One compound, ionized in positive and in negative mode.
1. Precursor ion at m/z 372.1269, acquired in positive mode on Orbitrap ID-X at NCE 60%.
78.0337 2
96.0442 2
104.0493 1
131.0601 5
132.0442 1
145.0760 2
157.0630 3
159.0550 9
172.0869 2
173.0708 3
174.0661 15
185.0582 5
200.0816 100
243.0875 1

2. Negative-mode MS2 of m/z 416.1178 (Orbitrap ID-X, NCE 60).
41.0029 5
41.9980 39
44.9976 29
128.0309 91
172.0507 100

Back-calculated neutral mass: 371.1196 from 372.1269 as [M+H]+, 371.1196 from 416.1178 as [M+HCOO]-.
1. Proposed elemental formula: C18H15F2N5O2
2. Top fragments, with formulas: from the [M+HCOO]- precursor, 41.9980 CNO-; 41.0029 C2HO-
3. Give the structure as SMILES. c1(-c2ccc(=O)n(CCNC(=O)Nc3ccc(F)cc3F)n2)cccnc1
